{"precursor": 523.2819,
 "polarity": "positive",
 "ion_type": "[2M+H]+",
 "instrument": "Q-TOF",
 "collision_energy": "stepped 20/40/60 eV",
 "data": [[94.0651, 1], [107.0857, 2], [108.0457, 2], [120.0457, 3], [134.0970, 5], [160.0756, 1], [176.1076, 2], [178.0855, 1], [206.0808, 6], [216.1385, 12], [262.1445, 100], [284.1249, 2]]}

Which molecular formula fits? C15H19NO3
Formula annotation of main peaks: 262.1445 C15H20NO3+; 216.1385 C14H18NO+; 206.0808 C11H12NO3+
Known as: 2-methyl-2-[4-(2-methylcyclopropaneamido)phenyl]propanoic acid
Resolved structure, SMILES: CC1CC1C(=O)Nc1ccc(C(C)(C)C(=O)O)cc1
